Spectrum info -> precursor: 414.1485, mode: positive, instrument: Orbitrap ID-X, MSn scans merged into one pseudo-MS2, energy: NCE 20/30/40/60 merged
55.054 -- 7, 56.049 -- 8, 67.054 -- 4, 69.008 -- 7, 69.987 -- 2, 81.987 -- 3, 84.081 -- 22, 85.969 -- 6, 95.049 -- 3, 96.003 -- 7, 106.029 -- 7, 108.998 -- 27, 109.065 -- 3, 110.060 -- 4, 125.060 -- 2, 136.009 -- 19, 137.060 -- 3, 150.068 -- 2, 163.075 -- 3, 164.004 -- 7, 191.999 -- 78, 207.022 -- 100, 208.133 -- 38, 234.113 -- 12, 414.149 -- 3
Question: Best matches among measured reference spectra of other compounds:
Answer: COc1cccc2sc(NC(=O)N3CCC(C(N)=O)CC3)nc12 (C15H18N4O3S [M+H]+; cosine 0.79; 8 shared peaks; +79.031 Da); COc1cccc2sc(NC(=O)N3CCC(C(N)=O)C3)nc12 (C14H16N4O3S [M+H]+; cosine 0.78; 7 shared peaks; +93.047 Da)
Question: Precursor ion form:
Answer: [M+H]+
Question: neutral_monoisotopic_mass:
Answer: 413.1409
Question: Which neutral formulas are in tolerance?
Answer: C21H23N3O4S (+0.7 ppm), C29H19NO2 (-0.9 ppm), C12H27Cl2F2N5O4 (+1.0 ppm), C9H23F4N9OS2 (+2.2 ppm), C14H20FN9O3S (+4.5 ppm); 84 CHNOPSFCl formulas within 5 ppm
Question: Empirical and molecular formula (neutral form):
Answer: C21H23N3O4S
Question: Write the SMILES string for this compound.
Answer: COc1ccc(OC2CCN(C(=O)Nc3nc4c(OC)cccc4s3)CC2)cc1
Question: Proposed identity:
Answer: N-(4-methoxy-1,3-benzothiazol-2-yl)-4-(4-methoxyphenoxy)piperidine-1-carboxamide
